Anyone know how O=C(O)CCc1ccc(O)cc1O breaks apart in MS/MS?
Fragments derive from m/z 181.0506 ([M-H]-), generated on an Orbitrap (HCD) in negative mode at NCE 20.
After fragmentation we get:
# 30-100%
137.0601,181.0499
# 5-30%
163.0394,109.0289,121.0290
# 0-5%
71.0132
